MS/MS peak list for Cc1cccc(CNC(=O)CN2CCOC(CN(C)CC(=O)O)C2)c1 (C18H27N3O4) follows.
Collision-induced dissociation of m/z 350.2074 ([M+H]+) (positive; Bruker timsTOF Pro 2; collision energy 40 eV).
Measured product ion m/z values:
102.0557 | 100% = C4H8NO2+
105.0705 | 65% = C8H9+
74.0609 | 23% = C3H8NO+
112.0762 | 15% = C6H10NO+
100.0763 | 9% = C5H10NO+
134.0969 | 6% = C9H12N+
205.1346 | 5% = C12H17N2O+
261.1606 | 4% = C15H21N2O2+
88.0765 | 3% = C4H10NO+
86.0610 | 3% = C4H8NO+
128.0713 | 3% = C6H10NO2+
Ion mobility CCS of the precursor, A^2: 183.0
